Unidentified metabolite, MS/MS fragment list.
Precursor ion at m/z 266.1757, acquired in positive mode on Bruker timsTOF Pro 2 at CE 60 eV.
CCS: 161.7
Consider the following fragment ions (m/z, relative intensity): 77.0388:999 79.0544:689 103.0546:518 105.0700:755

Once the [M+H]+ adduct is accounted for, M = 266.1757 - 1.0073 = 265.1684 Da.
Of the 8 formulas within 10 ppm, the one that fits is C15H23NO3 (+2.4 ppm, RDBE 5).
Formulas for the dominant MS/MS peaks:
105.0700 C8H9+, loss of C7H15NO3
103.0546 C8H7+, loss of C7H17NO3
79.0544 C6H7+, loss of C9H17NO3
77.0388 C6H5+, loss of C9H19NO3; phenyl
Identified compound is [(2S,4S)-4-methoxy-1-{[3-(methoxymethyl)phenyl]methyl}pyrrolidin-2-yl]methanol; C15H23NO3; COCc1cccc(CN2CC(OC)CC2CO)c1
